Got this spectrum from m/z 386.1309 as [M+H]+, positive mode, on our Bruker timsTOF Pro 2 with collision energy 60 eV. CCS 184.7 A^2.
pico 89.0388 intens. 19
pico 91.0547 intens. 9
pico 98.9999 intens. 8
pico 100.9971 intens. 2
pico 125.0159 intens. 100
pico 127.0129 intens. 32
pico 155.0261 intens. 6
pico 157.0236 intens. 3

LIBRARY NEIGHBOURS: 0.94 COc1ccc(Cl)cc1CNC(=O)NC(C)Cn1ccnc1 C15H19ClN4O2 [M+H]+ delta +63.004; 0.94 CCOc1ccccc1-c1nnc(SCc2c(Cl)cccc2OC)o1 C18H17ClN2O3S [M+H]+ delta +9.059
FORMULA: C17H24ClN3O3S
FRAGMENTS: 155.0261 C8H8ClO+, 125.0159 C7H6Cl+, 98.9999 C5H4Cl+, 91.0547 C7H7+, 89.0388 C7H5+
DIAGNOSTIC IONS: 125.0159 = chlorobenzyl; 91.0547 = benzyl/tropylium
GROUPS: methoxy, sulfonamide, benzene ring, pyrazole, aryl chloride
SMILES: CCN(CC)S(=O)(=O)c1c(C)nn(Cc2c(Cl)cccc2OC)c1C
